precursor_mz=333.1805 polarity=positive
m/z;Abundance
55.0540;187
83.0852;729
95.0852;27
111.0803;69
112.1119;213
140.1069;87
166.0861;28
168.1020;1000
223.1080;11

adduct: [M+H]+
neutral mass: 332.1736
formula: C18H24N2O4
precursor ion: C18H25N2O4+
rdbe: 8
smiles: COC(=O)c1ccc(NC(=O)CNC(=O)C2CCCCC2)c(C)c1
instrument: Orbitrap ID-X
collision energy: stepped or merged NCE 15/20/60
